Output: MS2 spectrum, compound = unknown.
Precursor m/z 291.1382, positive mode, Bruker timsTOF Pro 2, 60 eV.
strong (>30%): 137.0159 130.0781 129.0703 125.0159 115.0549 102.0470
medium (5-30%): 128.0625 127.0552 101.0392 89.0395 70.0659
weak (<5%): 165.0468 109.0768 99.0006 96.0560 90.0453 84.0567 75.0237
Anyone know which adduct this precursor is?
[M+H]+
Identify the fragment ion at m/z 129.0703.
C10H9+
Informative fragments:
125.0159 = chlorobenzyl
What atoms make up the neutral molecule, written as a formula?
C15H19ClN4
Double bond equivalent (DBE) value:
8
Please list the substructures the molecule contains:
tertiary amine, benzene ring, piperidine, aryl chloride
SMILES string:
Cn1nncc1CN1CCC(c2ccc(Cl)cc2)CC1
